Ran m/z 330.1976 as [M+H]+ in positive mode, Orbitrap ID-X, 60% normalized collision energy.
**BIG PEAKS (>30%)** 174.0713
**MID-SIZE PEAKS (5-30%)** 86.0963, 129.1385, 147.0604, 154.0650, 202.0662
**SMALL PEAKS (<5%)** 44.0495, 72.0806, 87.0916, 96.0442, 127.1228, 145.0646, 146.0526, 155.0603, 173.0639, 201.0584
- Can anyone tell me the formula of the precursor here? C19H25FN3O+
- Assigned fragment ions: 202.0662 C12H9FNO+; 174.0713 C11H9FN+; 154.0650 C11H8N+; 129.1385 C7H17N2+; 86.0963 C5H12N+
- What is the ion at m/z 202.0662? C12H9FNO+
- What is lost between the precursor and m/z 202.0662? C7H16N2
- What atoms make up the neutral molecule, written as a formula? C19H24FN3O
- rdbe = 9
- Output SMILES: CCCN1CCN(C(=O)Cc2cccn2-c2ccc(F)cc2)CC1
- Name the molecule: 2-[1-(4-FLUOROPHENYL)-1H-PYRROL-2-YL]-1-(4-PROPYLPIPERAZIN-1-YL)ETHAN-1-ONE
